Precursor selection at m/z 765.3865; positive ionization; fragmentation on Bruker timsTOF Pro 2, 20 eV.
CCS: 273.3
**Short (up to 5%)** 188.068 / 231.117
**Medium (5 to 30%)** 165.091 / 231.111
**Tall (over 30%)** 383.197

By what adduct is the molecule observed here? [2M+H]+. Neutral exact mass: 382.1893. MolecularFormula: C22H26N2O4. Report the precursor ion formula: C44H53N4O8+. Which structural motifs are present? amide; lactam; methoxy; benzene ring. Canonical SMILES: COc1cc(C)c(CN(C)C(=O)c2ccc3c(c2)CCCC(=O)N3)cc1OC.
